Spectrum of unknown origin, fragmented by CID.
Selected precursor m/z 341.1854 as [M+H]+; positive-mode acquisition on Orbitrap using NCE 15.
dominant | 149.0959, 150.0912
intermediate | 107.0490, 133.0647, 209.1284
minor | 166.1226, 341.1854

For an [M+H]+ ion, the uncharged species has mass 341.1854 - 1.0073 = 340.1781 Da.
Against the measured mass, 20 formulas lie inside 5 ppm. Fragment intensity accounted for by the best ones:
C15H25ClN6O +0.8 ppm, 100%
C14H25N6O2P +1.4 ppm, 100%
C20H24N2O3 -1.7 ppm, 100%
C13H21FN8O2 +2.9 ppm, 100%
Fragment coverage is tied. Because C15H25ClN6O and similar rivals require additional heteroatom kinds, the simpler C20H24N2O3 is chosen (-1.7 ppm; RDBE 10).
Fragment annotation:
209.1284 C11H17N2O2+, loss of C9H8O
150.0912 C9H12NO+, loss of C11H13NO2
149.0959 C10H13O+, loss of C10H12N2O2
133.0647 C9H9O+, loss of C11H16N2O2
107.0490 C7H7O+, loss of C13H18N2O2
Fragment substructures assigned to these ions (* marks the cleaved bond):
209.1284 *NC(=O)NCc1ccccc1OC(C)C
150.0912 *NC1c2ccccc2CC1O
149.0959 *Cc1ccccc1OC(C)C
133.0647 *C1c2ccccc2CC1O
Everything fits CC(C)Oc1ccccc1CNC(=O)NC1c2ccccc2CC1O, a C20H24N2O3 molecule.
